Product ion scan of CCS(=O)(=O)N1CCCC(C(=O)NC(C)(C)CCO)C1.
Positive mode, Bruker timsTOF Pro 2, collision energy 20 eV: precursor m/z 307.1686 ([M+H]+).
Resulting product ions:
         m/z           RA
-------------------------
    176.0749          336
    203.0857           37
    204.0696          873
    221.0960          999
    222.0938          114
    289.1588          279
    307.1690          220
Ion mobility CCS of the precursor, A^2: 166.6
